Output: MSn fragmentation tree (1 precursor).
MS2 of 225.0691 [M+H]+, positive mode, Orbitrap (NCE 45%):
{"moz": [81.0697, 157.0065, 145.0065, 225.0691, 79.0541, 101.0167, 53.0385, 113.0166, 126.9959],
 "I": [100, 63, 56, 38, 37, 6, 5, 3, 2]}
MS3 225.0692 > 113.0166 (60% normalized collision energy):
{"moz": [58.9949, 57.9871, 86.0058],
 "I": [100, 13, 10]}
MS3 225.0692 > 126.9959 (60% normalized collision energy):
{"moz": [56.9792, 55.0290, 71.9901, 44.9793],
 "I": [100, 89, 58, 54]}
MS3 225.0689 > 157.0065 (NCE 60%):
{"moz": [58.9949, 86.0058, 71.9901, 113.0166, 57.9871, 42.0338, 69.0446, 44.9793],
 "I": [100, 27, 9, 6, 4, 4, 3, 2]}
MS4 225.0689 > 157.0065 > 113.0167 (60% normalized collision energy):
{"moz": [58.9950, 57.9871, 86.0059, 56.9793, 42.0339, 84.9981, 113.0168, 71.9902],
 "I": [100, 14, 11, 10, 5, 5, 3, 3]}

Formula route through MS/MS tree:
C10H13N2O2S+ -(C6H8O2)-> C4H5N2S+
C10H13N2O2S+ -(C6H10O)-> C4H3N2OS+
C10H13N2O2S+ -(C5H8)-> C5H5N2O2S+ -(CO2)-> C4H5N2S+
FORMULA: C10H12N2O2S
SMILES: O=C(O)c1cnc(N2CC3CCC2C3)s1
